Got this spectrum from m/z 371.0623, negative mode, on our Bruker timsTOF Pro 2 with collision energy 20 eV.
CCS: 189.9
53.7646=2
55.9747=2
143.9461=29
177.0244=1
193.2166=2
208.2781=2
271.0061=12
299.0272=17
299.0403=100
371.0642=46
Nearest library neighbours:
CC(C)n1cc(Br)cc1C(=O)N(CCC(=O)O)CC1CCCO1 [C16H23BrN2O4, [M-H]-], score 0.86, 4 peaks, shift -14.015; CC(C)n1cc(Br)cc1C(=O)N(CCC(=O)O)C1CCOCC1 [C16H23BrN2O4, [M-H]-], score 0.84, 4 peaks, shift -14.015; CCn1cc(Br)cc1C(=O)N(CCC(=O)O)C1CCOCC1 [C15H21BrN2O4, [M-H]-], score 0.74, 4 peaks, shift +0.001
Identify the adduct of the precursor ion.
[M-H]-
Theoretical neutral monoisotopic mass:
372.0685
What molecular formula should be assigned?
C15H21BrN2O4
Give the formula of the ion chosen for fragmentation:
C15H20BrN2O4-
What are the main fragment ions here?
299.0403 C12H16BrN2O2-; 143.9461 C4H3BrN-
Top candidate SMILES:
CCn1cc(Br)cc1C(=O)N(CCC(=O)O)CC1CCCO1
